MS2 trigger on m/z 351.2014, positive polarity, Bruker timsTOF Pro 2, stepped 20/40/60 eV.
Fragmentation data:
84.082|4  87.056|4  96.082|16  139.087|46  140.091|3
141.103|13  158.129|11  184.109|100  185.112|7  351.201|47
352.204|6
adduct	[M+H]+
formula	C15H25F3N4O2
smiles	FC(F)(F)C1CCCC(NC(=O)NC2CCN(CC(N)=O)CC2)C1
name	2-[4-({[3-(trifluoromethyl)cyclohexyl]carbamoyl}amino)piperidin-1-yl]acetamide
